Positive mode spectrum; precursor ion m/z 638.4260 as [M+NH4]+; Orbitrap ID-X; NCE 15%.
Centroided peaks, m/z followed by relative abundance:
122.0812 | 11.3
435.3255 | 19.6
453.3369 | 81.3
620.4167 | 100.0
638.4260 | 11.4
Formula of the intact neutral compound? C35H56O9. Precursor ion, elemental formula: C35H60NO9+. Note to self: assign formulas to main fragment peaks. 453.3369 C30H45O3+, 435.3255 C30H43O2+. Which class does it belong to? Steroids and steroid derivatives / Steroidal glycosides. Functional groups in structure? alcohol, glycoside, steroid-type tetracycle. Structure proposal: C1CC2C3(CCC4(C)C5C(C)CC6OC5(OC6C(C)(C)O)C(O)C24C)CC32CCC(OC3OCC(O)C(O)C3O)C(C)(C)C12. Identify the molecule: Cimigenol 3-O-beta-D-xylopyranoside. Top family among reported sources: Ranunculaceae.
